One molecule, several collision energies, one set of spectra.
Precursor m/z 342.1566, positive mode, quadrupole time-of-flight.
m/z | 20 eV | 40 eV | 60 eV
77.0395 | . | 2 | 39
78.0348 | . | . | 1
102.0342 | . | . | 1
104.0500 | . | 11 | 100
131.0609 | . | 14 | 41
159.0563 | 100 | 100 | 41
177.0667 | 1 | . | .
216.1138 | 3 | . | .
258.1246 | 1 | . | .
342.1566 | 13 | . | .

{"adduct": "[M+H]+", "fragments": "159.0563 C9H7N2O+; 131.0609 C8H7N2+; 77.0395 C6H5+", "formula": "C17H19N5O3", "smiles": "Cc1cc(C(=O)N2CC(C)OC(c3nnc(C)o3)C2)c2n[nH]cc2c1"}
